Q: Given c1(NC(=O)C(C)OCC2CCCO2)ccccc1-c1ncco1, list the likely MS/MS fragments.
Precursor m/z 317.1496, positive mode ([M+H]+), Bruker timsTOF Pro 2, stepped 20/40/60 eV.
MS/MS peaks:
mz|Relative [%]
67.055|7
85.065|63
129.092|15
130.066|11
131.072|17
161.071|15
187.087|100
317.150|10
CCS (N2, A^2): 171.4
